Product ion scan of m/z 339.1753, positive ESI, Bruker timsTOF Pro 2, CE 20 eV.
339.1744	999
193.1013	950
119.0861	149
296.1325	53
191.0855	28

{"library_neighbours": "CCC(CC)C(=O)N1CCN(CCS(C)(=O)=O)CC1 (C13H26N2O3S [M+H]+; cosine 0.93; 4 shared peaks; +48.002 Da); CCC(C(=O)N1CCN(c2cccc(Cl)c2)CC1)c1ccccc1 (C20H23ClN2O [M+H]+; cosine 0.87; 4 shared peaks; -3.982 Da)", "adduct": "[M+H]+", "neutral_mass": "338.1664", "formula": "C17H26N2O3S", "fragments": "296.1325 C15H22NO3S+; 119.0861 C9H11+", "groups": "amide, sulfone, tertiary amine, benzene ring, piperazine", "smiles": "Cc1ccc(C)c(CC(=O)N2CCN(CCS(C)(=O)=O)CC2)c1", "name": "2-(2,5-dimethylphenyl)-1-[4-(2-methanesulfonylethyl)piperazin-1-yl]ethan-1-one"}
